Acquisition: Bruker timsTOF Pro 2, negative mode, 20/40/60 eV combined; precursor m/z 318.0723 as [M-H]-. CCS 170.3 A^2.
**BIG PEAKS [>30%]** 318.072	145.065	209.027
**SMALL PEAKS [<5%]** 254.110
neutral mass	319.0791
formula	C15H14FN3O2S
smiles	Cc1cc2[nH]ncc2cc1NS(=O)(=O)Cc1cccc(F)c1
